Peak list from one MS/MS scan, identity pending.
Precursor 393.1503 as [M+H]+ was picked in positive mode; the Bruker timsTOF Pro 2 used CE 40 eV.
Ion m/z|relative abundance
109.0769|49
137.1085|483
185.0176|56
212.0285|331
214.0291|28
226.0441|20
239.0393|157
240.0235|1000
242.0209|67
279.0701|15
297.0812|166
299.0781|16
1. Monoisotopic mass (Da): 392.1419
2. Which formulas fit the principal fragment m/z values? 297.0812 C15H13N4OS+; 240.0235 C12H6N3OS+; 239.0393 C12H7N4S+; 212.0285 C11H6N3S+; 137.1085 C8H13N2+; 109.0769 C6H9N2+
3. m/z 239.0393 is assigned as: C12H7N4S+
4. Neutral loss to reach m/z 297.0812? C5H8N2
5. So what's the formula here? C20H20N6OS
6. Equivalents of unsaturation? 14
7. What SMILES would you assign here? Cc1cc(C)n(CCCNC(=O)c2nccnc2-c2nc3ccccc3s2)n1
